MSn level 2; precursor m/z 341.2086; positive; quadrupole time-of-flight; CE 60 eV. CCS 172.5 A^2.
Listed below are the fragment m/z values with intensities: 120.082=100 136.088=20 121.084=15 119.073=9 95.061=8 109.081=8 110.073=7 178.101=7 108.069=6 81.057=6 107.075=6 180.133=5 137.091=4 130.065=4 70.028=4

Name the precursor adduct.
[M+H]+
Neutral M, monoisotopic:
340.2012
Which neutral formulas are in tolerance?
C18H24N6O (+0.5 ppm), C16H34FO2PS (+3.5 ppm), C13H24F4N6 (+4.3 ppm), C15H30F2N2O2S (+5.0 ppm); 33 CHNOPSFCl formulas within 10 ppm
Formula:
C18H24N6O
Mass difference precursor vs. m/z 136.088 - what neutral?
C11H15N3O
Can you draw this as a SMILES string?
C1CN(c2ccnc(C)n2)CCN1C(=O)NCCc1ccncc1C
Q: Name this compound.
N-[2-(3-methylpyridin-4-yl)ethyl]-4-(2-methylpyrimidin-4-yl)piperazine-1-carboxamide
